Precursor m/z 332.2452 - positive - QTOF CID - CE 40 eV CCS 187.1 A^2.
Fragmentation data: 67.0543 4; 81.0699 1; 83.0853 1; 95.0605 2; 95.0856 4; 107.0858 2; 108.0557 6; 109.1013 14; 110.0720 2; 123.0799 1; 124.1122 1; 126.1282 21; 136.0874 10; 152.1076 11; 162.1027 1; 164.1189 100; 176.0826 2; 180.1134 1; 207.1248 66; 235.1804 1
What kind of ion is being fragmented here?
[M+H]+
Mass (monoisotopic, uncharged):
331.2372
Write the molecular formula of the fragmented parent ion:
C18H30N5O+
Annotate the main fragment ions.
207.1248 C10H15N4O+, 164.1189 C9H14N3+, 126.1282 C8H16N+
Assignment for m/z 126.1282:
C8H16N+
Interpret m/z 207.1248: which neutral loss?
C8H15N
What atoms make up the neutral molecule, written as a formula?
C18H29N5O
Total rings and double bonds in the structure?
7
Substructures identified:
aniline nitrogen; urea; piperidine; pyrrolidine; pyrazole
What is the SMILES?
C1C2CCCCC2CN1C(=O)NC1CCCN(c2cnn(C)c2)C1
